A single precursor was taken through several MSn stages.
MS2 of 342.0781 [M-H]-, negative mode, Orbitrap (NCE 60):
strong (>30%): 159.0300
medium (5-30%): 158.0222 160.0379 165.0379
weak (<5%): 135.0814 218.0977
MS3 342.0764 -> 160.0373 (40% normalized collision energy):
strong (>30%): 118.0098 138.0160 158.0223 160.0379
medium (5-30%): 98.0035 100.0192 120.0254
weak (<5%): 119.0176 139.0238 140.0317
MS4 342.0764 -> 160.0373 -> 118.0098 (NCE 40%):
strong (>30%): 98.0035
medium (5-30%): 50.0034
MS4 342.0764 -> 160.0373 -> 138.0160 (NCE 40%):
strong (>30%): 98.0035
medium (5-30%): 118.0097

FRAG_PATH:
C16H15F3NO2S- -(C9H10O2S)-> C7H5F3N- -(F2H4)-> C7HFN-
C16H15F3NO2S- -(C9H10O2S)-> C7H5F3N- -(FH3)-> C7H2F2N-
1. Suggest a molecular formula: C16H16F3NO2S
2. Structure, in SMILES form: Cc1cc(C)c(S(=O)(=O)Nc2cccc(C(F)(F)F)c2)c(C)c1
3. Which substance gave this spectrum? m-3M3FBS
